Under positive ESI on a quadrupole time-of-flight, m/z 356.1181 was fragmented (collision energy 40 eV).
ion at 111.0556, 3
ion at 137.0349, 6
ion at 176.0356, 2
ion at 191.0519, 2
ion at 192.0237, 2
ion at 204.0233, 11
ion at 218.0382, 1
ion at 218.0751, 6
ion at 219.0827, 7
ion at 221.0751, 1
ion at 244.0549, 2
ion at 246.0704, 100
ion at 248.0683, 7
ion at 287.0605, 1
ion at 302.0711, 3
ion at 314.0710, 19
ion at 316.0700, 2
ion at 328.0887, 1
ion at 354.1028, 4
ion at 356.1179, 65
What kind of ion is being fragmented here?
[M+H]+
From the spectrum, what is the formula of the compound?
C17H17N5O2S
What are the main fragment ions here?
314.0710 C14H12N5O2S+; 246.0704 C12H12N3OS+; 204.0233 C9H6N3OS+
Proposed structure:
Cn1nc(C(=O)Nc2ccc3nc(N4CCCC4)sc3c2)ccc1=O
